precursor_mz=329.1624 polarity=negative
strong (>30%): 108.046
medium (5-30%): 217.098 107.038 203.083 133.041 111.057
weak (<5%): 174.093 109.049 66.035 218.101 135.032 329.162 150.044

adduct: [M-H]-
candidate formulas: C16H30Cl2F2 (+1.3 ppm), C17H22N4O3 (+1.5 ppm), C11H24F2N4O5 (-5.5 ppm); 39 CHNOPSFCl formulas within 10 ppm
formula: C17H22N4O3
groups: amide, pyridine, pyrazole
smiles: CCn1cc(OC2CCCC2NC(=O)c2ccc(O)nc2C)cn1
instrument: Bruker timsTOF Pro 2
collision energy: 40 eV
ccs: 179.6
